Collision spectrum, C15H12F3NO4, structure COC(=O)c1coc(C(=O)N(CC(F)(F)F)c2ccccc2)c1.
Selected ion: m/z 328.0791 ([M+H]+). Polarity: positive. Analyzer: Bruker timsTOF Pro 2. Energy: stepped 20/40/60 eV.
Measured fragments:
<peak_mz>77.039 85.029 92.997 104.050 110.001 120.993 125.024 153.019 154.047 174.017 174.053 182.041 202.048 234.038 308.074 328.080</peak_mz>
<i>9 11 40 10 2 22 3 84 2 2 11 3 16 13 8 100</i>
<ann>"C6H5+" "C4H5O2+" "C5HO2+" "C7H6N+" "" "" "" "C7H5O4+" "" "C7H3F3NO+" "C8H7F3N+" "C9H6F2NO+" "C9H7F3NO+" "C9H7F3NO3+" "C15H12F2NO4+" "C15H13F3NO4+"</ann>
